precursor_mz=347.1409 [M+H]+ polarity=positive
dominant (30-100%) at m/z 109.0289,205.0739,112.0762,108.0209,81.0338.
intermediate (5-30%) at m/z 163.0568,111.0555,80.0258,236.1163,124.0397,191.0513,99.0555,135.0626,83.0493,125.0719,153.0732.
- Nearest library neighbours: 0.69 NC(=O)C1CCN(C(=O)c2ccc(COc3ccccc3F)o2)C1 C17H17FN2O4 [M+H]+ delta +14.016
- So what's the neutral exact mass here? 346.1329
- Formula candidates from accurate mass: C18H19FN2O4 (+2.1 ppm), C10H24ClFN6O2S (-5.1 ppm), C13H25F3N2OS2 (-7.0 ppm), C17H22F3O2P (+7.7 ppm); 80 CHNOPSFCl formulas within 10 ppm
- Molecular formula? C18H19FN2O4
- Fragment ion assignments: 112.0762 C6H10NO+; 109.0289 C6H5O2+; 108.0209 C6H4O2+
- Compute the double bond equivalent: 10
- Suggested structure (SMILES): CN1CC(NC(=O)c2ccc(COc3ccc(F)cc3)o2)CCC1=O
- Proper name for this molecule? 5-[(4-fluorophenoxy)methyl]-N-(1-methyl-6-oxopiperidin-3-yl)furan-2-carboxamide
- Which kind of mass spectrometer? Bruker timsTOF Pro 2
- Energy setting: 40 eV
- Collision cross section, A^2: 175.0
